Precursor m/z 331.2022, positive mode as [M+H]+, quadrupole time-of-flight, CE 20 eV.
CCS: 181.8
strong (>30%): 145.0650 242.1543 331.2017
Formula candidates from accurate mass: C11H28ClFN6O2 (+0.9 ppm), C19H26N2O3 (+1.8 ppm), C13H28F2N2O5 (-5.2 ppm), C17H25F3N2O (+9.2 ppm); 26 CHNOPSFCl formulas within 10 ppm. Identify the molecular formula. C19H26N2O3. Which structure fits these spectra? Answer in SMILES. CN(CC(=O)O)C1CCCN(C(=O)c2ccc3c(c2)CCC3)CC1.
